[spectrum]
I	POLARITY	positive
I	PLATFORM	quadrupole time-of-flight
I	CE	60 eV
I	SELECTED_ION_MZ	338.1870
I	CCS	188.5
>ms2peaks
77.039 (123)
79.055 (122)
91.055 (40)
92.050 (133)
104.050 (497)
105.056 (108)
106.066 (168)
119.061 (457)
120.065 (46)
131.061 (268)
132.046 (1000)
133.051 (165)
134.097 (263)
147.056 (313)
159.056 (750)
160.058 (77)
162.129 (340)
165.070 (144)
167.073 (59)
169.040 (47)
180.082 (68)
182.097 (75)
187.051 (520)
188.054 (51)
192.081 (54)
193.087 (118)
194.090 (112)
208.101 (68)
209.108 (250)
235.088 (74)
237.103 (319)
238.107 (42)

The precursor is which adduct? [M+H]+. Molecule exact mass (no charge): 337.1790. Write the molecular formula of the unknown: C20H23N3O2. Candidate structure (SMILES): c1ccccc1C(C(=O)Nc1ccc2c(c1)CC(=O)N2)N(CC)CC. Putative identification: 2-(diethylamino)-N-(2-oxo-2,3-dihydro-1H-indol-5-yl)-2-phenylacetamide.
